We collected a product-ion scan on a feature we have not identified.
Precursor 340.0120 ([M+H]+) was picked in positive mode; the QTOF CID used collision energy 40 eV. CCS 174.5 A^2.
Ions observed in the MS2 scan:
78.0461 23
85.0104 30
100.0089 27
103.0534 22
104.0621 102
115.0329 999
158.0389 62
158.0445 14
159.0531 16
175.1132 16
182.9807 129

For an [M+H]+ ion, the uncharged species has mass 340.0120 - 1.0073 = 339.0047 Da.
Allowing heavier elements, C13H14BrN3OS fits at +1.9 ppm (RDBE 8).
Fragment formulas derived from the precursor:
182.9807 C8H8Br+, loss of C5H7N3OS
158.0389 C5H8N3OS+, loss of C8H7Br
115.0329 C4H7N2S+, loss of C9H8BrNO
104.0621 C8H8+, loss of C5H7BrN3OS
Solution: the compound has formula C13H14BrN3OS and SMILES CCc1nnsc1C(=O)NC(C)c1ccc(Br)cc1.
